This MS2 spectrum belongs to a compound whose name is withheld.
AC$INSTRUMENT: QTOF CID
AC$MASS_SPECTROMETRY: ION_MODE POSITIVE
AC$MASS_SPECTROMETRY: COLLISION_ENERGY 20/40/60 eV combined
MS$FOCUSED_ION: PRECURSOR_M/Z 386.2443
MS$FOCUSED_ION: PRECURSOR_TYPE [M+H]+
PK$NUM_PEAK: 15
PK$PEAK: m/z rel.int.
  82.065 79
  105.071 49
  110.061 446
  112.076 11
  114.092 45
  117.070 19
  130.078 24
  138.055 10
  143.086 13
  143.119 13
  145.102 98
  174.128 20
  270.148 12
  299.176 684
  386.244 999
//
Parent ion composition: C22H32N3O3+. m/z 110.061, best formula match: C6H8NO+. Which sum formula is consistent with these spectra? C22H31N3O3. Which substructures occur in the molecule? amide; lactam; tertiary amine; benzene ring; morpholine; pyrrolidine. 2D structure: C1CC(c2ccccc2C)N(C(=O)C2CC(=O)N(CCN3CCOCC3)C2)C1.
